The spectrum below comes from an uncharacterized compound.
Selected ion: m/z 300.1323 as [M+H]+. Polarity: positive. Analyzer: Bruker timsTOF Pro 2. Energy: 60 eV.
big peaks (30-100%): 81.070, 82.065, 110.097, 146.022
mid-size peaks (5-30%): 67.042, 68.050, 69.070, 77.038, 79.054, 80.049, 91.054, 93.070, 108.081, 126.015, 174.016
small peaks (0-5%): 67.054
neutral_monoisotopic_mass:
299.1245
Assign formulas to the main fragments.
146.022 C6H3F3N+, 110.097 C7H12N+, 82.065 C5H8N+
Anyone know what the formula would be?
C14H16F3N3O
Double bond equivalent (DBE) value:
7
Anyone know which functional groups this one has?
amide, secondary amine, pyridine, pyrrolidine, trifluoromethyl
Give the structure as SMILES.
O=C(NC12CCCC1NCC2)c1cc(C(F)(F)F)ccn1
